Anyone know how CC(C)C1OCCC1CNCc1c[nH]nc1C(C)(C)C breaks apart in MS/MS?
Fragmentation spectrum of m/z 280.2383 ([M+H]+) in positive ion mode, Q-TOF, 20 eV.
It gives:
    122.084 24
    137.108 1000
    144.139 77
CCS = 170.1
